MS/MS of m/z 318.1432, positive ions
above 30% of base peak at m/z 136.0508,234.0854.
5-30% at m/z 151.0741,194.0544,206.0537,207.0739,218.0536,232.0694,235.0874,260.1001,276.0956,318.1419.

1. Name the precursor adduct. [M+H]+
2. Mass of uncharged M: 317.1351
3. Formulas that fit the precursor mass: C10H20N7O3P (-1.9 ppm), C14H18F3N3O2 (+2.6 ppm), C12H23N5OS2 (+4.8 ppm), C11H25ClFN3O2S (+6.1 ppm), C9H25ClN5O3P (-7.7 ppm); 38 CHNOPSFCl formulas within 10 ppm
4. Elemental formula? C14H18F3N3O2
5. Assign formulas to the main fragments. 234.0854 C9H11F3N3O+, 218.0536 C8H7F3N3O+, 206.0537 C7H7F3N3O+, 194.0544 C6H7F3N3O+, 136.0508 C6H6N3O+
6. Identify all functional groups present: morpholine; trifluoromethyl
7. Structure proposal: C(F)(F)(F)COc1ccc(N2CC(C)OC(C3CC3)C2)nn1
8. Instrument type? Bruker timsTOF Pro 2
9. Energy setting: 40 eV
10. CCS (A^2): 172.8
